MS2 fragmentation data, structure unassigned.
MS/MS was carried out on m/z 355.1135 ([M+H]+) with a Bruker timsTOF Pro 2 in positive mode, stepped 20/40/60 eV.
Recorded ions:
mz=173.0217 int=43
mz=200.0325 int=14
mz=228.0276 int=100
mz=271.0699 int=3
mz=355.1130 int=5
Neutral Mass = 354.1052
Precursor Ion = C14H14F3N6O2+
Fragments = 228.0276 C10H5F3NO2+, 200.0325 C9H5F3NO+
Formula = C14H13F3N6O2
Rdbe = 10
Groups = amide, benzene ring, indole, trifluoromethyl
Smiles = c1cc2cc(C(=O)NC(C)c3nnnn3C)[nH]c2cc1OC(F)(F)F
